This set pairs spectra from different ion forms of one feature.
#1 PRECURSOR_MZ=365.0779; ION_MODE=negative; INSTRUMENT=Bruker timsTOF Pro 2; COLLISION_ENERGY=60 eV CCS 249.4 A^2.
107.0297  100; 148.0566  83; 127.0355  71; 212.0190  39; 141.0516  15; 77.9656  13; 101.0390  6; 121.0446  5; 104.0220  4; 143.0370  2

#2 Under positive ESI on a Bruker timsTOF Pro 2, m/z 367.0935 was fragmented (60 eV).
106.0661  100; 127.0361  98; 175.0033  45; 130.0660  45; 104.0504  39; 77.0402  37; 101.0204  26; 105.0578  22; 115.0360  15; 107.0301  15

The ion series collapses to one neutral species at 366.0852 from 365.0779 as [M-H]-, 366.0862 from 367.0935 as [M+H]+.
- From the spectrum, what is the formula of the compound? C17H16F2N2O3S
- Note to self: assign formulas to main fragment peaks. from the [M-H]- precursor, 212.0190 C9H7FNO2S-, 121.0446 C3H9N2OS-, 107.0297 C7H4F-, 101.0390 C8H5-, 77.9656 NO2S-
- Inferred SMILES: c1(F)cc(S(=O)(=O)NC2CCN(c3ccccc3)C2=O)c(F)cc1C
